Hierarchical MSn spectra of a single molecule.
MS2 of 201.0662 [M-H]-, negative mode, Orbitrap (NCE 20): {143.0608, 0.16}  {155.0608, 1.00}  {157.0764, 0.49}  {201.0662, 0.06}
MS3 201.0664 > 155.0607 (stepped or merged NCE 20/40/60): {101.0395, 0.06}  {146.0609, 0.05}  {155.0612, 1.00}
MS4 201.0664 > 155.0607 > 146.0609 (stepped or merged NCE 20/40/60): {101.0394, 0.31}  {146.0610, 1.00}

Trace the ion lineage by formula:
C11H9N2O2- -(CH2O2)-> C10H7N2-
Empirical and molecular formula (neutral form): C11H10N2O2
Compound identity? 2-(5-phenyl-1H-imidazol-1-yl)acetic acid
Which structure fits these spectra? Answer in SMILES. O=C(O)Cn1cncc1-c1ccccc1
